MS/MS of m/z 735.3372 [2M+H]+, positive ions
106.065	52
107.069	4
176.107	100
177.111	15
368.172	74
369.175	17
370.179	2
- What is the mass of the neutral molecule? 367.1644
- Formula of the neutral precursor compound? C19H21N5O3
- Sum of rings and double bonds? 12
- Tentative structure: CC(C)C(=O)Nc1ccc(CNC(=O)c2cnc3c(cnn3C)c2O)cc1
- Instrument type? Bruker timsTOF Pro 2
- Which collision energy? 20/40/60 eV combined
- Collision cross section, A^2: 263.8
